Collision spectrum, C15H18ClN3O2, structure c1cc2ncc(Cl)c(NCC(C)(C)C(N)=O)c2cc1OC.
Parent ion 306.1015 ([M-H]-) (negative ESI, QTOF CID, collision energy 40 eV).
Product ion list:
<mzs>86.062 177.021 183.045 184.051 192.010 198.067 203.002 205.017 207.033</mzs>
<intensities>0.13 0.03 0.02 0.05 1.00 0.03 0.02 0.19 0.09</intensities>
CCS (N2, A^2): 170.2
